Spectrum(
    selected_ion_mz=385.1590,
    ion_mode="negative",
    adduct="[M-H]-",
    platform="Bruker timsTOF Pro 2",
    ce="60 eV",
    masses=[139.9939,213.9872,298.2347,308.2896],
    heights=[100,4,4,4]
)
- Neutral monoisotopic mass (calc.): 386.1664
- What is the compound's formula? C21H26N2O3S
- Structure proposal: CS(=O)(=O)c1ccc(NCC(=O)N2CCC(Cc3ccccc3)CC2)cc1
